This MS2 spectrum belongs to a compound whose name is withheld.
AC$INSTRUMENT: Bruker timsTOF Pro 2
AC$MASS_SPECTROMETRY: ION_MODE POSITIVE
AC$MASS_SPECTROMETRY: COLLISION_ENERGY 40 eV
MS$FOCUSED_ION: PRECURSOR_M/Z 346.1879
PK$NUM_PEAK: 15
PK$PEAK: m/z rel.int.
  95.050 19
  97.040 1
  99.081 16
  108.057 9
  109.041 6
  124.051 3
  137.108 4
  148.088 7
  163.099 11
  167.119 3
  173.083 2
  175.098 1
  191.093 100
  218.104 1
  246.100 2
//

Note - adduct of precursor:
[M+H]+
Precursor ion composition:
C17H24N5O3+
Mass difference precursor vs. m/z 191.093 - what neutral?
C8H13NO2
Neutral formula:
C17H23N5O3
Sum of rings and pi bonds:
9
Functional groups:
amide; methoxy; imidazole
Resolved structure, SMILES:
COC1(C(=O)N2CC(C)(c3nnc(-c4cn(C)cn4)o3)C2)CCCC1
